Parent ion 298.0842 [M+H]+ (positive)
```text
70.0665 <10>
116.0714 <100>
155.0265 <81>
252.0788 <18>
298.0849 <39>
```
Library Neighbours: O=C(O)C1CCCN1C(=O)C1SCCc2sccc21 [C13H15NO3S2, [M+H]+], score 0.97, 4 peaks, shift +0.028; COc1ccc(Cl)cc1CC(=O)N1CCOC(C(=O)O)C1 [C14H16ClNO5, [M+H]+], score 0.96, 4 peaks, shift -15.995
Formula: C14H16ClNO4
Smiles: COc1ccc(CC(=O)N2CCCC2C(=O)O)c(Cl)c1
Instrument: Bruker timsTOF Pro 2
Collision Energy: 20 eV
Ccs: 164.4
